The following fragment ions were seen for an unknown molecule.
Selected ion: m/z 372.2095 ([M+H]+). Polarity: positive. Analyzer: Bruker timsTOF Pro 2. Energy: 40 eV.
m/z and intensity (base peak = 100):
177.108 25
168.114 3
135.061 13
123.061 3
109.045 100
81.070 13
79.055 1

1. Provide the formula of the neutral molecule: C21H26FN3O2
2. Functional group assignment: amide, benzene ring, piperidine, aryl fluoride
3. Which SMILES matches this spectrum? Cc1noc(C2CCN(C(=O)C3(c4cccc(F)c4)CCCCC3)CC2)n1
